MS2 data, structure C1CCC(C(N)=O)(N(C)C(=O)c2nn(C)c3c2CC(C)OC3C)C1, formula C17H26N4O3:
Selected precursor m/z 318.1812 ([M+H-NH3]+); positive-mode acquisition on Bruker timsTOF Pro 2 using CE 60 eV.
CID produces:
(80.050, 5) (C5H6N+),(94.065, 4) (C6H8N+),(149.071, 100) (C8H9N2O+),
(193.098, 13) (C10H13N2O2+)
Ion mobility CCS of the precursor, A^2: 177.0
